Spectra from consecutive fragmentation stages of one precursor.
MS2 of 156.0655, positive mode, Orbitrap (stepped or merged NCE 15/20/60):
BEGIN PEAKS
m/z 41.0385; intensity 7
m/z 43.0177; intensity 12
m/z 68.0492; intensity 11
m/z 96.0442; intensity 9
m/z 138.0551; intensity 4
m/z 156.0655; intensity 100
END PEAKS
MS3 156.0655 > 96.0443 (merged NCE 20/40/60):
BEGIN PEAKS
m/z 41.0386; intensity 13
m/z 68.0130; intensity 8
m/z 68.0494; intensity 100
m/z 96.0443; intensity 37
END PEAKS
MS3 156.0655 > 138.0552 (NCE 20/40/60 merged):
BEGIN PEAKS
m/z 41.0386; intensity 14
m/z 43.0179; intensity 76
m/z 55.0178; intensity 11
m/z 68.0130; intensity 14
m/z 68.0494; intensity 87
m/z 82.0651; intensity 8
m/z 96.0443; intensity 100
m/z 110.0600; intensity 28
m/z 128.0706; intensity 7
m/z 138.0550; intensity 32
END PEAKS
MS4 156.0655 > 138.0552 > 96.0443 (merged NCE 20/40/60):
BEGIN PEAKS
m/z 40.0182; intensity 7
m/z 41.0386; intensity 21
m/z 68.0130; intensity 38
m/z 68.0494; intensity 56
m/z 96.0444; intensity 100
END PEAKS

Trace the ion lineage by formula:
C7H10NO3+ -(C2H4O2)-> C5H6NO+
C7H10NO3+ -(H2O)-> C7H8NO2+ -(C2H2O)-> C5H6NO+
How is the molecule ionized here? [M+H]+. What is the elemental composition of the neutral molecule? C7H9NO3. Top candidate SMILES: CCc1nc(C(=O)O)c(C)o1.
